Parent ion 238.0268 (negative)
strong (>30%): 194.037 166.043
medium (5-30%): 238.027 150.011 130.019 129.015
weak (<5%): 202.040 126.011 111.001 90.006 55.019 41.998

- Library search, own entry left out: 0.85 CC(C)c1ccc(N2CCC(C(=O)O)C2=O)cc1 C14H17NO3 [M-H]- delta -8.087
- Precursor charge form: [M-H]-
- Possible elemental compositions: C9H6FN3O4 (-0.7 ppm), C5H11ClN5O2P (+0.8 ppm), C9H12ClF2NS (-2.6 ppm), C10H10NO4P (-2.8 ppm), C11H10ClNO3 (-3.5 ppm); 9 CHNOPSFCl formulas within 5 ppm
- What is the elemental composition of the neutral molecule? C11H10ClNO3
- Annotate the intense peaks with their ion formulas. 194.037 C10H9ClNO-; 166.043 C9H9ClN-; 150.011 C8H5ClN-
- Are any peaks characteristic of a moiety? 41.998 = cyanate
- Structure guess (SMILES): O=C(O)c1cc(N2CCCC2=O)ccc1Cl
- Library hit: 2-CHLORO-5-(2-OXOPYRROLIDIN-1-YL)BENZOIC ACID
- Instrument: Orbitrap ID-X, MSn scans merged into one pseudo-MS2
- CE: stepped or merged NCE 15/20/40/60
